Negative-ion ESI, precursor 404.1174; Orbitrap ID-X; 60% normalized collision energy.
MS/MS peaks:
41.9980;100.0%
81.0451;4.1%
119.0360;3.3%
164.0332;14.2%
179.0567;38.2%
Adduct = [M-H]-
Formula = C18H17F2N5O4
Fragments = 179.0567 C7H7N4O2-; 119.0360 C5H3N4-; 41.9980 CNO-
Rdbe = 12
Smiles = Cn1ccnc1C1(CNC(=O)c2ccc(OC3CC3(F)F)cc2)NC(=O)NC1=O
